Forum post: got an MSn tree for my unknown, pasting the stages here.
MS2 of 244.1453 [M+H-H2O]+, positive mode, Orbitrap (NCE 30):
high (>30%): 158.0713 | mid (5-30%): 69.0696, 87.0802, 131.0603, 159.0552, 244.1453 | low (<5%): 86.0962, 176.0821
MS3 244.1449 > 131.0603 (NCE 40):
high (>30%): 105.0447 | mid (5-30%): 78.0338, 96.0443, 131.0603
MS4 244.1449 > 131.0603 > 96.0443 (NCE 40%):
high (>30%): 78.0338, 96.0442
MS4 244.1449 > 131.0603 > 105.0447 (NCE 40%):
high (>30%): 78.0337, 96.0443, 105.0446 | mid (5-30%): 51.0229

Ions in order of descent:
C14H18N3O+ -(C6H11NO)-> C8H7N2+ -(C2H2)-> C6H5N2+
- Anyone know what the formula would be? C14H19N3O2
- Annotated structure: CC(O)C(C)(C)NC(=O)Cc1cn2ccccc2n1
